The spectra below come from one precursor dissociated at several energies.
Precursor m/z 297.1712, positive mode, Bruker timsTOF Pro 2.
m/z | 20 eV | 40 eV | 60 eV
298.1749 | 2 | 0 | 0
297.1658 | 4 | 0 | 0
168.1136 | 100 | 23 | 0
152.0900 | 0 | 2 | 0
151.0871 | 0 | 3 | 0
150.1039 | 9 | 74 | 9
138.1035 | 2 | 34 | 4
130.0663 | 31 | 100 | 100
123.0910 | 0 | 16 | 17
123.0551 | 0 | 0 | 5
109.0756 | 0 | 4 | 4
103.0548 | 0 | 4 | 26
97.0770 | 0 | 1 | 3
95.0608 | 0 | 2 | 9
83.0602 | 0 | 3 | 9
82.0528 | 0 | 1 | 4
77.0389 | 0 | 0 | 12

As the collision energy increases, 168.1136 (C8H14N3O+) gives way to 130.0663 (C9H8N+) as the dominant ion.
Which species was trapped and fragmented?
[M+H]+
Which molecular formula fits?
C17H20N4O
What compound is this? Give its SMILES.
Cn1ccnc1C1OCCC1NCc1cccc2cc[nH]c12
